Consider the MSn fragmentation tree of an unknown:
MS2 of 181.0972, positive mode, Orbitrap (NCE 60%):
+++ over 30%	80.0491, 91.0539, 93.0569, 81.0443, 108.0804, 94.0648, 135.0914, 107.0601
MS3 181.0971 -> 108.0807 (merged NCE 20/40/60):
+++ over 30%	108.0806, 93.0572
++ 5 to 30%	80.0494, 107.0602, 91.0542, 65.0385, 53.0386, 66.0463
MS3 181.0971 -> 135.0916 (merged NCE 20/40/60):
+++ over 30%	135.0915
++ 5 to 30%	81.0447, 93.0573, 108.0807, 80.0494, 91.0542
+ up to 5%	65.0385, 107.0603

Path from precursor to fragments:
C9H13N2O2+ -(CH2O2)-> C8H11N2+
1. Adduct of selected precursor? [M+H]+
2. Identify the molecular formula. C9H12N2O2
3. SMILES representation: C(=O)(O)c1n[nH]c2c1CCCCC2
